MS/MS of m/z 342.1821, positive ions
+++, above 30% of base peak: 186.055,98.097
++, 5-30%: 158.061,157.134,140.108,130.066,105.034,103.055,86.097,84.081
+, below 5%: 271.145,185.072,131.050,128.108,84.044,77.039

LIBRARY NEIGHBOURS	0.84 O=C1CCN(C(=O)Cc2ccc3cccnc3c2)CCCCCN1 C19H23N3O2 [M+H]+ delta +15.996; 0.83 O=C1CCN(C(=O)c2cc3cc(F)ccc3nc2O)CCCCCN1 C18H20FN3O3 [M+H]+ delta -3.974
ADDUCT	[M+H]+
CANDIDATE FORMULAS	C19H23N3O3 (+2.6 ppm), C17H25F2N3S (+3.2 ppm), C14H29FNO5P (-5.6 ppm); 41 CHNOPSFCl formulas within 10 ppm
FORMULA	C19H23N3O3
FRAGMENTS	186.055 C11H8NO2+, 158.061 C10H8NO+, 157.134 C8H17N2O+, 140.108 C8H14NO+, 130.066 C9H8N+
DIAGNOSTIC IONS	77.039 = phenyl
SMILES	C1CN(C(=O)Cc2cc(-c3ccccc3)on2)CCCCCNC1=O
NAME	5-[2-(5-phenyl-1,2-oxazol-3-yl)acetyl]-1,5-diazecan-2-one
INSTRUMENT	Bruker timsTOF Pro 2
COLLISION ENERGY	40 eV
CCS	181.9
